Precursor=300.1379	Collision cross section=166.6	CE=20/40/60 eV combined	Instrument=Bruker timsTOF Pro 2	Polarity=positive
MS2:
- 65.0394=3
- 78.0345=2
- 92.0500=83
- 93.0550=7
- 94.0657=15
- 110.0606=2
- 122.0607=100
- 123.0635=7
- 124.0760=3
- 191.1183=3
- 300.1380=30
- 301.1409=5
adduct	[M+H]+
neutral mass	299.1304
precursor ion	C13H22N3O3S+
fragments	122.0607 C7H8NO+, 94.0657 C6H8N+, 92.0500 C6H6N+, 65.0394 C5H5+
formula	C13H21N3O3S
rdbe	5
groups	methoxy; tertiary amine; sulfonamide; pyridine; pyrrolidine
smiles	CCNS(=O)(=O)C1CCN(Cc2cccnc2OC)C1
